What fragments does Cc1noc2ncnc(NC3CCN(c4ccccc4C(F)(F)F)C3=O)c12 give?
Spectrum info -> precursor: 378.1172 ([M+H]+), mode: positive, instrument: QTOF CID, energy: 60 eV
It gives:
81.0454:5 82.0292:5 107.0256:20 107.0610:4 127.0362:100 130.0659:6 133.0448:8 134.0403:15 140.0502:5 145.0271:9 150.0671:7 154.0472:82 160.0562:9 162.0670:5 172.0377:8 174.0533:6 179.0597:5 180.0625:13 188.0515:7 208.0574:5
CCS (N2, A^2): 181.0
